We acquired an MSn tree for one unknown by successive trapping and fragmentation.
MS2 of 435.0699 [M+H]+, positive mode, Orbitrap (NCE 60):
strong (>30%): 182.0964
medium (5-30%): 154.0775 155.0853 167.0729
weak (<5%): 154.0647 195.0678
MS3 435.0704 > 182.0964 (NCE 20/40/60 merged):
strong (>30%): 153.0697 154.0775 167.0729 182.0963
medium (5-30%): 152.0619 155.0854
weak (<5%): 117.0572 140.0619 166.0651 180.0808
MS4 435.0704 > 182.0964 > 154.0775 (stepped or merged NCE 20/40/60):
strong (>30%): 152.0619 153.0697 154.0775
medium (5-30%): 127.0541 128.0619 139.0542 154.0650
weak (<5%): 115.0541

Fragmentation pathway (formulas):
C23H20BrN2O2+ -(C10H8BrNO2)-> C13H12N+ -(CH2N)-> C12H10+
Which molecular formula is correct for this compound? C23H19BrN2O2
Connectivity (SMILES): c12cccc3c(N4CC(C(=O)Nc5ccccc5Br)CC4=O)ccc(c13)CC2
